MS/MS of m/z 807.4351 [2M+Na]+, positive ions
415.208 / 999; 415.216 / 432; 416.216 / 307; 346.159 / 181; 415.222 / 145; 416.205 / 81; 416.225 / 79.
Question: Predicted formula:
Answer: C23H28N4O2
Question: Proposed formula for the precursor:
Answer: C46H56N8NaO4+
Question: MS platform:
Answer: Bruker timsTOF Pro 2
Question: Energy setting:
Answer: 40 eV
Question: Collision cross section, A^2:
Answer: 289.5
